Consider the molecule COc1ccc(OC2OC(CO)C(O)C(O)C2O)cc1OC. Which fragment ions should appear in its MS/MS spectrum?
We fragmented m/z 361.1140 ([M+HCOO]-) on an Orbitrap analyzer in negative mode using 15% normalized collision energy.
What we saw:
{"mz_values": [44.998,161.045,361.112,153.055,315.107], "intensity_values": [999,81,81,30,27], "ann": ["CHO2-","C6H9O5-","","C8H9O3-","C14H19O8-"]}
